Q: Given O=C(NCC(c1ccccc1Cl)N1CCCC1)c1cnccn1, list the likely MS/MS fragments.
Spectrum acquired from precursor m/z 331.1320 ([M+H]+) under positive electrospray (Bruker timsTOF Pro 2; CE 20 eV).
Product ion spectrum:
Peak m/z & int \\
72.081 & 115 \\
242.048 & 60 \\
260.059 & 1000 \\
331.133 & 396 \\
CCS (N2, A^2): 175.1
